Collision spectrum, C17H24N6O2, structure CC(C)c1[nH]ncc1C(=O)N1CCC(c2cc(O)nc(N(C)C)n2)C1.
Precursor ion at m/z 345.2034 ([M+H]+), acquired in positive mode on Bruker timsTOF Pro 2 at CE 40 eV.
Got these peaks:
109.0404:4 / 109.0771:3 / 110.0609:5 / 119.0612:6 / 122.0523:4 / 137.0715:100 / 178.0986:21 / 180.1140:31 / 192.1139:4 / 209.1402:47
